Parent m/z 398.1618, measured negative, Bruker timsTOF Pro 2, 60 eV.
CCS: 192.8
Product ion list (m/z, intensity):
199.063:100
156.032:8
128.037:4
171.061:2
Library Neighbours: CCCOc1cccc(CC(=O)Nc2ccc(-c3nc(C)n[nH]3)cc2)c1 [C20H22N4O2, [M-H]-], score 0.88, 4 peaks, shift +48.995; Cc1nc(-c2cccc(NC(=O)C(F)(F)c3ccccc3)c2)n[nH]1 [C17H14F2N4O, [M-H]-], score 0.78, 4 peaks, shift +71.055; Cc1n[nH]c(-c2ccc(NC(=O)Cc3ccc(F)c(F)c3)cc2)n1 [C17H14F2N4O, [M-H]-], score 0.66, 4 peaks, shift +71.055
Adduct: [M-H]-
Formula: C23H21N5O2
Fragments: 199.063 C10H7N4O-, 128.037 C8H4N2-
Smiles: Cc1n[nH]c(-c2ccc(NC(=O)Cc3cccc(OCc4cccnc4)c3)cc2)n1
